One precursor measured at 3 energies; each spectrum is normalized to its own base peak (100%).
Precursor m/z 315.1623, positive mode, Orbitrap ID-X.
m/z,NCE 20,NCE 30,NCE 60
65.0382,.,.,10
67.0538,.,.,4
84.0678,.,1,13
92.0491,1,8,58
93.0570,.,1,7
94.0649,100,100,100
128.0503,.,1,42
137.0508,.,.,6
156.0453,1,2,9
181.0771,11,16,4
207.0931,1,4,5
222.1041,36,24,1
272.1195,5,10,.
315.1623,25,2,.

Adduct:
[M+H]+
Elemental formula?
C17H19FN4O
Canonical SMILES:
Cc1nc(C(=O)N2CCN(Cc3cccnc3)CC2)ccc1F
